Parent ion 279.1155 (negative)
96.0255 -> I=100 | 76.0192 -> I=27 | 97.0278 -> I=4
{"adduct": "[M-H]-", "formula": "C14H17FN2O3", "smiles": "O=C(O)CC1CCCN(C(=O)c2ccncc2F)CC1", "name": "2-[1-(3-fluoropyridine-4-carbonyl)azepan-4-yl]acetic acid", "instrument": "Bruker timsTOF Pro 2", "collision_energy": "40 eV", "ccs": "165.3"}
